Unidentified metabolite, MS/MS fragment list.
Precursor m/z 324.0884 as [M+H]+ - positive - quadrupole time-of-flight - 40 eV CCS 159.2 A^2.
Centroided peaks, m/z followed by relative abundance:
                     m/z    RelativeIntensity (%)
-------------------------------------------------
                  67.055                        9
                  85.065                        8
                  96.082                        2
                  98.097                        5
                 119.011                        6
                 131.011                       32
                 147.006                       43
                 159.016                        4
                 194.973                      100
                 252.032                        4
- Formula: C13H16F3NO3S
- Canonical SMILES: CCN(CC1CCOC1)S(=O)(=O)c1cc(F)c(F)cc1F
